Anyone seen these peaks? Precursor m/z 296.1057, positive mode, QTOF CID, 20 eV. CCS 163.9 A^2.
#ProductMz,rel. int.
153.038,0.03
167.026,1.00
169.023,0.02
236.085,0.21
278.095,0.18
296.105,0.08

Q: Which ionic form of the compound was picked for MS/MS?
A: [M+H]+
Q: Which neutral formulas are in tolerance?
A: C15H18ClNO3 (+3.1 ppm), C13H14FN3O4 (+5.4 ppm), C10H18ClF4NO2 (+7.5 ppm), C10H16ClF2N5O (-9.2 ppm); 36 CHNOPSFCl formulas within 10 ppm
Q: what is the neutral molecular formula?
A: C15H18ClNO3
Q: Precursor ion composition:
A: C15H19ClNO3+
Q: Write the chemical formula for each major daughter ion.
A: 278.095 C15H17ClNO2+; 236.085 C13H15ClNO+; 167.026 C9H8ClO+
Q: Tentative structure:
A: Cc1cc(Cl)c(C(=O)N2CCCC2CC(=O)O)cc1C
